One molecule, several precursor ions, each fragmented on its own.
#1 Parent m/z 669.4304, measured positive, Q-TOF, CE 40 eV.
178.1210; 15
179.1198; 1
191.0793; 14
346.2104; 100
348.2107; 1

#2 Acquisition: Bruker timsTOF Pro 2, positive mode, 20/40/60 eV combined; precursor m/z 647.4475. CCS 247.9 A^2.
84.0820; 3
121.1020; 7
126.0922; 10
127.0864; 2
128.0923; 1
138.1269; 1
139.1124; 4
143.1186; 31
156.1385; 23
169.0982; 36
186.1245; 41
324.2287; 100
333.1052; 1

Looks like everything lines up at 323.2206 from 669.4304 as [2M+Na]+, 323.2201 from 647.4475 as [2M+H]+ neutral.
Q: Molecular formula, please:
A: C17H29N3O3
Q: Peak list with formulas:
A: from the [2M+Na]+ precursor, 346.2104 C17H29N3NaO3+; 191.0793 C8H12N2NaO2+; 178.1210 C9H17NNaO+
Q: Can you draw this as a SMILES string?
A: CC(=O)N1CCC(NC(=O)NC2(CO)CC3CCC2CC3)CC1
